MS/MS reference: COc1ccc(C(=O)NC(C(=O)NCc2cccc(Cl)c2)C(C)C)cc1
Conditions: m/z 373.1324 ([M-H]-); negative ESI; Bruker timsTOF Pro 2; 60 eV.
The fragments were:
m/z | 92.0266 | 93.0343 | 93.0378 | 97.0045 | 118.0302 | 120.0216 | 146.0236 | 175.0259 | 176.0714 | 190.0848 | 195.0330 | 202.0495
rel_int | 100 | 41 | 10 | 26 | 47 | 50 | 14 | 9 | 29 | 10 | 24 | 8
annotation | - | C6H5O- | - | - | C7H4NO- | - | - | - | C10H10NO2- | - | C9H8ClN2O- | C11H8NO3-
